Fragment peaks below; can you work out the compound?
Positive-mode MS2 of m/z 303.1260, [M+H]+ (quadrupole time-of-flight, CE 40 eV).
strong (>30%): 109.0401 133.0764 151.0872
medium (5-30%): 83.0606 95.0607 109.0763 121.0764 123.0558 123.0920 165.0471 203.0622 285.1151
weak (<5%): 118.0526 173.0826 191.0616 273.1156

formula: C15H15FN4O2
smiles: n1c(NC2CCOC2c2nccn2C)oc2ccc(F)cc12
